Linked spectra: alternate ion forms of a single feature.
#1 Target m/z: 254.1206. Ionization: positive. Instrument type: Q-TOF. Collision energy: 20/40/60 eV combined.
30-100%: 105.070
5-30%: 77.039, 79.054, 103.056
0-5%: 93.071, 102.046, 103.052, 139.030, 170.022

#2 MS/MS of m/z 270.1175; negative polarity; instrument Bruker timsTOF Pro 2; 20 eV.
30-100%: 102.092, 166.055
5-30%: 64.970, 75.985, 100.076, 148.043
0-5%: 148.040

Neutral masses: 271.1239 from 254.1206 as [M+H-H2O]+; 271.1248 from 270.1175 as [M-H]-.
{"formula": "C13H21NO3S", "fragments": "from the [M+H-H2O]+ precursor, 105.070 C8H9+; 93.071 C7H9+; 79.054 C6H7+; 77.039 C6H5+", "smiles": "c1ccccc1CCS(=O)(=O)NCC(O)C(C)C"}
